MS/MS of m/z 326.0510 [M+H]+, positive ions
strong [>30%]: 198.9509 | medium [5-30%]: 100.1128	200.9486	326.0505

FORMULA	C13H16BrN3O2
FRAGMENTS	198.9509 C6H4BrN2O+; 100.1128 C6H14N+
SMILES	C=C(C)CN(CC)C(=O)C(=O)Nc1cncc(Br)c1
NAME	N'-(5-bromopyridin-3-yl)-N-ethyl-N-(2-methylprop-2-en-1-yl)ethanediamide
INSTRUMENT	Bruker timsTOF Pro 2
COLLISION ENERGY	20 eV
